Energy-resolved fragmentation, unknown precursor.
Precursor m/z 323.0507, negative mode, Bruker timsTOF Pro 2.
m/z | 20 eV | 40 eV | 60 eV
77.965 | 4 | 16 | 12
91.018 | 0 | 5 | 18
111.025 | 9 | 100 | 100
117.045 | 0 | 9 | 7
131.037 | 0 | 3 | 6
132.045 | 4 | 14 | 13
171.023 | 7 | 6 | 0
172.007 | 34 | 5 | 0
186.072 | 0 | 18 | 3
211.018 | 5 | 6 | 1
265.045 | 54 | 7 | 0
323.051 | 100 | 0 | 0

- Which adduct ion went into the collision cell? [M-H]-
- Which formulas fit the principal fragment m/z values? 132.045 C8H6NO-; 91.018 C6H3O-; 77.965 NO2S-
- Top-ranked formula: C14H13FN2O4S
- Output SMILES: NS(=O)(=O)c1ccc(NC(=O)COc2ccc(F)cc2)cc1
